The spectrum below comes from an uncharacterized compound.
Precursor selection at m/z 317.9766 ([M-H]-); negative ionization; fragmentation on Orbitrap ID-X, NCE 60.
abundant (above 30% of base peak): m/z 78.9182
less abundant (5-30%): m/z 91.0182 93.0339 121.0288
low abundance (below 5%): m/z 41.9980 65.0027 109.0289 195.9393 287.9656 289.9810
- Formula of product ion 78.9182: Br-
- Which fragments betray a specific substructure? 78.9182 = bromide, 41.9980 = cyanate
- Which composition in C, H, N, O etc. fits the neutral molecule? C14H10BrNO3
- Identify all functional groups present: amide; benzene ring; aryl bromide
- What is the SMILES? O=C(Nc1cccc(Br)c1)c1ccc2c(c1)OCO2
